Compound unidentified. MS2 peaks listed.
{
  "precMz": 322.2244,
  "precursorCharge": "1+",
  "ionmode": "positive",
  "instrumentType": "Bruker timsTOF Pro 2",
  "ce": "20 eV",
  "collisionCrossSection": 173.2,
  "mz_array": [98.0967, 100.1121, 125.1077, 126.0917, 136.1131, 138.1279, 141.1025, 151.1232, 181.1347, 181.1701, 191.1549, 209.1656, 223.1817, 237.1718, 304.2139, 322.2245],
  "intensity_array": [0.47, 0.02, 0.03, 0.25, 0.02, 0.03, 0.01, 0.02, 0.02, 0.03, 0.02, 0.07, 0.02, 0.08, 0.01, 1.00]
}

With [M+H]+ as the ion type, we get M = 322.2244 - 1.0073 = 321.2171.
My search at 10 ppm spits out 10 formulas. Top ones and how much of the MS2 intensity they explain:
C13H28FN5O3 -1.5 ppm, 83%
C16H27N5O2 +2.0 ppm, 99%
C14H32N3O3P -3.1 ppm, 78%
C13H31N5O2S -8.5 ppm, 77%
Consensus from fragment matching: C16H27N5O2 (+2.0 ppm error, RDBE 6).
Explaining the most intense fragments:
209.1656 C12H21N2O+, loss of C4H7N3O
126.0917 C7H12NO+, loss of C9H16N4O
125.1077 C7H13N2+, loss of C9H15N3O2
98.0967 C6H12N+, loss of C10H16N4O2
The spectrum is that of 2-[cyclopropyl(ethyl)amino]-N-[(1S,2R)-2-[4-(hydroxymethyl)-1H-1,2,3-triazol-1-yl]cyclohexyl]acetamide, C16H27N5O2, SMILES CCN(CC(=O)NC1CCCCC1n1cc(CO)nn1)C1CC1.
